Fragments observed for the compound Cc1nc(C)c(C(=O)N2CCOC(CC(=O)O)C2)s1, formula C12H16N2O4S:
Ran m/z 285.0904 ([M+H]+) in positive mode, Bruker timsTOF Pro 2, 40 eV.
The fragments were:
#          m/z        Abund
--------------------------------
1          70.995     0.08
2          85.029     0.03
3          86.060     0.02
4          88.039     0.06
5          101.006    0.02
6          112.022    0.36
7          114.038    0.06
8          140.017    1.00
9          169.044    0.03
10         285.091    0.07
